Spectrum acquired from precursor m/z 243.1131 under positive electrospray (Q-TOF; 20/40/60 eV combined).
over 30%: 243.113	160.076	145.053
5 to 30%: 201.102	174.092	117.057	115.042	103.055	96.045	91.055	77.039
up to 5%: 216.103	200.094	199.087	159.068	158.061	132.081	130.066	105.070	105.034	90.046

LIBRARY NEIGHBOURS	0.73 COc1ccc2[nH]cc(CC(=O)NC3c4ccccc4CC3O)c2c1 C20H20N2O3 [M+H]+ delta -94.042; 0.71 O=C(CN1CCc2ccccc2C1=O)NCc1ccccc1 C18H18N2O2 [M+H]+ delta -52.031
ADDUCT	[M+H-H2O]+
FORMULA	C14H16N2O3
FRAGMENTS	201.102 C12H13N2O+, 160.076 C10H10NO+, 145.053 C9H7NO+, 115.042 C8H5N+, 103.055 C8H7+, 96.045 C5H6NO+, 91.055 C7H7+, 77.039 C6H5+
RDBE	8
GROUPS	amide, phenol, benzene ring
SMILES	CCc1ccc(O)c(NC(=O)Cc2cc(C)on2)c1
